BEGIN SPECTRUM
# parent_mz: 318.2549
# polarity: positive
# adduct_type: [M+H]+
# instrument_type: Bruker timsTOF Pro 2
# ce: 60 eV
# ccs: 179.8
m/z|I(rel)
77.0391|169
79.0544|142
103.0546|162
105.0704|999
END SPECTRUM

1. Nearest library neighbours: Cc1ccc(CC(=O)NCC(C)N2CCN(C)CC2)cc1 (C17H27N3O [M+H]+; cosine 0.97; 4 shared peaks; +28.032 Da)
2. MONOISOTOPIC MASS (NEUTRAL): 317.2467
3. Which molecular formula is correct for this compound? C19H31N3O
4. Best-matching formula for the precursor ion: C19H32N3O+
5. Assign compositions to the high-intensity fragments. 105.0704 C8H9+; 103.0546 C8H7+; 79.0544 C6H7+; 77.0391 C6H5+
6. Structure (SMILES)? Cc1ccc(CN2CCC(CNC(=O)N(C)C(C)C)CC2)cc1
7. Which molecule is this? 3-methyl-1-({1-[(4-methylphenyl)methyl]piperidin-4-yl}methyl)-3-(propan-2-yl)urea
